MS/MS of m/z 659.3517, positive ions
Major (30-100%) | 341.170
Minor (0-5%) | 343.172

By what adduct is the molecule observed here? [2M+Na]+
Which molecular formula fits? C15H22N6O2
Degrees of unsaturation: 8
MS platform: Bruker timsTOF Pro 2
Which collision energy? 20 eV
CCS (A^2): 257.3
